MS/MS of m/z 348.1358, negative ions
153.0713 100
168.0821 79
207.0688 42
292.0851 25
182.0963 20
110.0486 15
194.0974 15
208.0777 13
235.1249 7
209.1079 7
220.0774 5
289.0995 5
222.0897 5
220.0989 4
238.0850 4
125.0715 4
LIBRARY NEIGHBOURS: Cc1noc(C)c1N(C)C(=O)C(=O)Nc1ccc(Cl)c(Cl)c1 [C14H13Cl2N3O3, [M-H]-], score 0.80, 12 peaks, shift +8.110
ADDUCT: [M-H]-
NEUTRAL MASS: 349.1426
FORMULA: C20H19N3O3
FRAGMENTS: 209.1079 C14H13N2-, 208.0777 C14H10NO-, 207.0688 C14H9NO-, 182.0963 C13H12N-, 168.0821 C12H10N-, 153.0713 C12H9-, 125.0715 C6H9N2O-, 110.0486 C5H6N2O-
GROUPS: amide, benzene ring
SMILES: Cc1noc(C)c1N(C)C(=O)C(=O)Nc1ccc(-c2ccccc2)cc1
INSTRUMENT: Bruker timsTOF Pro 2
COLLISION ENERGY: 40 eV
CCS: 190.0
